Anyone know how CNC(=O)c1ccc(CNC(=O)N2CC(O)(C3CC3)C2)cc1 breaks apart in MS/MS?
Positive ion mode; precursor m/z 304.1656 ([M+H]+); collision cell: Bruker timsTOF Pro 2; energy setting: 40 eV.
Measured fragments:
[77.0384,13]; [79.0540,13]; [80.0495,17]; [81.0571,24]; [91.0544,5]
[94.0654,5]; [96.0809,16]; [118.0416,5]; [120.0810,100]; [148.0764,21]
[160.0392,6]; [191.0811,4]
